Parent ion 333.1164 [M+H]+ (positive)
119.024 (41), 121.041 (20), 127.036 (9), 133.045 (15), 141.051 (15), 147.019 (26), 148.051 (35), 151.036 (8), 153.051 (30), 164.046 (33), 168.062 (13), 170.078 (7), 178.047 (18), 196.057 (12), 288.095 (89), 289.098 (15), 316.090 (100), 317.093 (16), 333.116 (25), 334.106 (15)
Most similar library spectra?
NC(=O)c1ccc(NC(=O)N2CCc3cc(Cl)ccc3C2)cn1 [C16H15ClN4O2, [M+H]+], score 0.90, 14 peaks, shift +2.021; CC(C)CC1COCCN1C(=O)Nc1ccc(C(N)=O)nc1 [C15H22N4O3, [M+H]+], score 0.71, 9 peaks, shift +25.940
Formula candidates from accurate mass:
C13H23F3O2S2 (-0.1 ppm), C16H14F2N4O2 (+1.9 ppm), C16H17FN4OS (-4.8 ppm), C9H11F3N10O (+6.6 ppm), C14H24Cl2F2O2 (-9.1 ppm); 74 CHNOPSFCl formulas within 10 ppm
Predicted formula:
C16H14F2N4O2
Deduce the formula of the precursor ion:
C16H15F2N4O2+
Write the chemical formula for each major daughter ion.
316.090 C16H12F2N3O2+, 288.095 C15H12F2N3O+, 119.024 C6H3N2O+
Structure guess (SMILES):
NC(=O)c1ccc(NC(=O)N2CCc3c(F)cc(F)cc3C2)cn1
Common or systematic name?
N-(6-carbamoylpyridin-3-yl)-5,7-difluoro-1,2,3,4-tetrahydroisoquinoline-2-carboxamide
MS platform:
Bruker timsTOF Pro 2
CE:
stepped 20/40/60 eV
CCS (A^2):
183.2
